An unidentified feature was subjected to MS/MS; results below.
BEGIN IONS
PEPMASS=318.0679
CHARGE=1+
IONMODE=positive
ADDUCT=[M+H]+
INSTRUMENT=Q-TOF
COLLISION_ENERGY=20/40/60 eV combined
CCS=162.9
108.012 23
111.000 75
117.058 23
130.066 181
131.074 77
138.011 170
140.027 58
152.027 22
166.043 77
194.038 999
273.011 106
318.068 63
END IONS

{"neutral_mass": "317.0601", "precursor_ion": "C12H17ClN3O3S+", "fragments": "273.011 C10H10ClN2O3S+; 131.074 C9H9N+; 130.066 C9H8N+", "neutral_losses": "C2H7N (dimethylamine or ethylamine) to 273.011", "formula": "C12H16ClN3O3S", "rdbe": "6", "groups": "lactam, sulfonamide, benzene ring, aryl chloride", "name": "1-(2-chlorophenyl)-4-[(dimethylsulfamoyl)amino]pyrrolidin-2-one", "smiles": "CN(C)S(=O)(=O)NC1CC(=O)N(c2ccccc2Cl)C1"}
